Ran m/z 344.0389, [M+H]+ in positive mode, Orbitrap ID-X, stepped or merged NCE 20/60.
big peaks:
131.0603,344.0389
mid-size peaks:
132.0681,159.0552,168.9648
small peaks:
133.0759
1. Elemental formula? C16H14BrN3O
2. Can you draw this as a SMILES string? O=C(Cc1c[nH]c2ncccc12)NCc1cccc(Br)c1
3. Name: N-[(3-BROMOPHENYL)METHYL]-2-{1H-PYRROLO[2,3-B]PYRIDIN-3-YL}ACETAMIDE
